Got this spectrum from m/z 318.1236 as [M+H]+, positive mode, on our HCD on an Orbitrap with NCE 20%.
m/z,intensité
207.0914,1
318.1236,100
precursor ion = C19H16N3O2+
formula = C19H15N3O2
rdbe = 14
groups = methoxy, benzene ring, pyrazole, pyrimidine
smiles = c1(-c2cccc(OC)c2)cc2nc(-c3ccccc3)cc(=O)n2[nH]1
